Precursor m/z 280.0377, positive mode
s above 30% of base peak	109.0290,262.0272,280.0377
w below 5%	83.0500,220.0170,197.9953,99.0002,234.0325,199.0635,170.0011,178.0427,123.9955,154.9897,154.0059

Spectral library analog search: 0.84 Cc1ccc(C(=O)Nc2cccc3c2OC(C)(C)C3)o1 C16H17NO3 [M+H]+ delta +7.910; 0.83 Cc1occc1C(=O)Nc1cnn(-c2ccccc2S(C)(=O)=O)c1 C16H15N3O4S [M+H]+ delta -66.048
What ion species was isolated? [M+H]+
MolecularFormula: C13H10ClNO4
Interpreted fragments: 262.0272 C13H9ClNO3+; 220.0170 C11H7ClNO2+; 197.9953 C8H5ClNO3+; 109.0290 C6H5O2+; 83.0500 C5H7O+
Observed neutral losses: H2O (water) to 262.0272
Substructures: carboxylic acid, amide, benzene ring, furan, aryl chloride
Putative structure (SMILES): Cc1ccc(C(=O)Nc2cc(Cl)cc(C(=O)O)c2)o1
MS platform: Bruker timsTOF Pro 2
Energy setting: stepped 20/40/60 eV
Collision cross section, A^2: 165.1
